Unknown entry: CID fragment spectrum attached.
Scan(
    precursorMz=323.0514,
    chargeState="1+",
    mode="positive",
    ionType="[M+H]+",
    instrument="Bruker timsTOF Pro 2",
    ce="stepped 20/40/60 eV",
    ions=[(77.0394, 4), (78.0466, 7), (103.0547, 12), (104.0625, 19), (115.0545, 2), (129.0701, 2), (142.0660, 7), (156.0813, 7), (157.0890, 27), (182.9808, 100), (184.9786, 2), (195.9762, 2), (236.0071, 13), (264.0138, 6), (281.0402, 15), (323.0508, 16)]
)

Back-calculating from [M+H]+, 323.0514 - 1.0073 yields a neutral mass of 322.0441 Da.
The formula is C13H15BrN4O (+3.7 ppm, RDBE 8).
Here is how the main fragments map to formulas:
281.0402 C11H14BrN4+, loss of ketene (C2H2O)
264.0138 C11H11BrN3+, loss of C2H5NO
182.9808 C8H8Br+, loss of C5H8N4O
104.0625 C8H8+, loss of C5H8BrN4O
103.0547 C8H7+, loss of C5H9BrN4O
Each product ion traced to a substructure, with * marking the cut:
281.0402 *NCc1cn(Cc2cccc(C)c2Br)nn1
264.0138 *Cc1cn(Cc2cccc(C)c2Br)nn1
182.9808 *Cc1cccc(C)c1Br
104.0625 *Cc1cccc(C)c1*
With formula C13H15BrN4O, the structure that explains the spectrum is CC(=O)NCc1cn(Cc2cccc(C)c2Br)nn1.
